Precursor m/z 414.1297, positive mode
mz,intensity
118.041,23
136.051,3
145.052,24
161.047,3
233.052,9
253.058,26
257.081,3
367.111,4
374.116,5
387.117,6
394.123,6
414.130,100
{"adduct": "[M+H]+", "candidate_formulas": "C13H28Cl2F2N3O3P (+2.6 ppm), C19H14F3N7O (+3.0 ppm), C11H18F3N9O3S (+4.6 ppm); 178 CHNOPSFCl formulas within 10 ppm", "formula": "C19H14F3N7O", "precursor_ion": "C19H15F3N7O+", "fragments": "394.123 C19H14F2N7O+; 253.058 C12H8F3N2O+; 233.052 C12H7F2N2O+", "groups": "amide; benzene ring; pyridine; pyrazole; trifluoromethyl", "smiles": "Cc1ccccc1-n1ncc(C(=O)Nc2ccc(-n3nccn3)nc2)c1C(F)(F)F", "instrument": "Bruker timsTOF Pro 2", "collision_energy": "stepped 20/40/60 eV", "ccs": "195.5"}
